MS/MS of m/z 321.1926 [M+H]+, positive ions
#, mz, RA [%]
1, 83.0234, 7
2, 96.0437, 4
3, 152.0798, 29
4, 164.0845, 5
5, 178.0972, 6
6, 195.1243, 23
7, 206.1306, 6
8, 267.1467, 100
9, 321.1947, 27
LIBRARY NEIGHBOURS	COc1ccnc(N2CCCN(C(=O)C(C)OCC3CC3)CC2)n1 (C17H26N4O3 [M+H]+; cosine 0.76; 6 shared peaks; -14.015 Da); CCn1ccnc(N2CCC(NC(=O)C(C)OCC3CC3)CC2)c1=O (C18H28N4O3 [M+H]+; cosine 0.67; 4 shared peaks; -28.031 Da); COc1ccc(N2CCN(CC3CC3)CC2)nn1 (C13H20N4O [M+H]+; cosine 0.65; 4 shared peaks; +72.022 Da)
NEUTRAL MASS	320.1848
FORMULA	C16H24N4O3
FRAGMENTS	267.1467 C12H19N4O3+, 195.1243 C9H15N4O+, 178.0972 C9H12N3O+
SMILES	c1(OC)ccnc(N2CCN(C(=O)C(C)OCC3CC3)CC2)n1
INSTRUMENT	Bruker timsTOF Pro 2
COLLISION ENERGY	20/40/60 eV combined
CCS	173.1
